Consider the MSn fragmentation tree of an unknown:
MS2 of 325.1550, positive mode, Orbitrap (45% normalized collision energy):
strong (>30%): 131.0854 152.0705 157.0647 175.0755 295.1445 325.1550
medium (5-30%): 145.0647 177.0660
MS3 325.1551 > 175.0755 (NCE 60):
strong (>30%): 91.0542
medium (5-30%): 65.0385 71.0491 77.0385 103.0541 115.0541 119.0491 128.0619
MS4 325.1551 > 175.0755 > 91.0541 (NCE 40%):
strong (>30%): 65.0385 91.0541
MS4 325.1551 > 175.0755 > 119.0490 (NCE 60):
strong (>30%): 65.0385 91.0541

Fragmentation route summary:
C19H21N2O3+ -(C8H10N2O)-> C11H11O2+ -(C4H4O2)-> C7H7+
C19H21N2O3+ -(C8H10N2O)-> C11H11O2+ -(C3H4O)-> C8H7O+
1. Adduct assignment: [M+H]+
2. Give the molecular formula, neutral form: C19H20N2O3
3. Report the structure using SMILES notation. c1(C(=O)Nc2cnc3c(c2)COCC3)cccc(C2CCOC2)c1
